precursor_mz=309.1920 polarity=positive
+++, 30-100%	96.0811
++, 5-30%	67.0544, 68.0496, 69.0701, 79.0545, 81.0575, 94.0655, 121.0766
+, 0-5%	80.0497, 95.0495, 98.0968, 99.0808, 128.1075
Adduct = [M+H]+
Formula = C15H24N4O3
Smiles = COCC1(O)CCN(C(=O)NC2CCc3[nH]ncc3C2)CC1
Instrument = Orbitrap ID-X
Collision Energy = NCE 60%
